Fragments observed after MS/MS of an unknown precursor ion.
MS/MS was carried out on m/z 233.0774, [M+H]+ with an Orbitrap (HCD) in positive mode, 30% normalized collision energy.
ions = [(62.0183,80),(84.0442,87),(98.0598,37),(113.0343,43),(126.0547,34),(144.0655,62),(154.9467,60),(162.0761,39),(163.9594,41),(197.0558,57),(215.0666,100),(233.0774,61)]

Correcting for [M+H]+, the parent compound comes out at 233.0774 - 1.0073 = 232.0701 Da.
5 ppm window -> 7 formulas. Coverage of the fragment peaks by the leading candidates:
C9H16N2OS2 -1.2 ppm, 48%
C8H12N2O6 +2.5 ppm, 63%
C9H8N6O2 -3.2 ppm, 47%
Unlike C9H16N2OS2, C8H12N2O6 can explain m/z 144.0655, namely as C6H10NO3+.
Formula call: C8H12N2O6 | +2.5 ppm | RDBE 4
Which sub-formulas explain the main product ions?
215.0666 C8H11N2O5+, loss of water (H2O)
197.0558 C8H9N2O4+, loss of two waters (H4O2)
162.0761 C6H12NO4+, loss of C2HNO2
144.0655 C6H10NO3+, loss of C2H3NO3
113.0343 C4H5N2O2+, loss of C4H8O4
98.0598 C5H8NO+, loss of C3H5NO5
84.0442 C4H6NO+, loss of C4H7NO5
The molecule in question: kifunensine (C8H12N2O6), SMILES O=C1NC2C(O)C(O)C(O)C(CO)N2C1=O.
